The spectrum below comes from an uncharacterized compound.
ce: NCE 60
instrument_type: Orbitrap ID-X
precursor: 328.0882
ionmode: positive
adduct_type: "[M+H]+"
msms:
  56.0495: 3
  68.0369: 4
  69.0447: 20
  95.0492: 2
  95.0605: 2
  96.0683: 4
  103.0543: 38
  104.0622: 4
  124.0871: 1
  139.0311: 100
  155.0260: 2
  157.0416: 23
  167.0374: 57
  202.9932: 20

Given [M+H]+, one obtains M = 328.0882 - 1.0073 = 327.0809 Da.
Even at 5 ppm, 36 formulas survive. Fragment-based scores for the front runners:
C14H18ClN3O2S +0.3 ppm, 100%
C13H18N3O3PS +0.8 ppm, 100%
C9H15F2N5O4S -1.1 ppm, 100%
Fragment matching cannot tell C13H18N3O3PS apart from C14H18ClN3O2S; the correct formula is C14H18ClN3O2S (+0.3 ppm, RDBE 7).
Peak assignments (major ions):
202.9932 C8H8ClO2S+, loss of C6H11N3
139.0311 C8H8Cl+, loss of C6H11N3O2S
103.0543 C8H7+, loss of C6H12ClN3O2S
96.0683 C5H8N2+, loss of C9H11ClNO2S
69.0447 C3H5N2+, loss of C11H14ClNO2S
Fragment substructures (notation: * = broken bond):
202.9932 *S(=O)(=O)c1cc(C)c(Cl)cc1C
139.0311 *c1cc(C)c(Cl)cc1C
103.0543 *c1cc(C)c(*)cc1C
96.0683 *CCn1ccnc1
The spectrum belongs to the C14H18ClN3O2S compound Cc1cc(S(=O)(=O)NCCCn2ccnc2)c(C)cc1Cl.
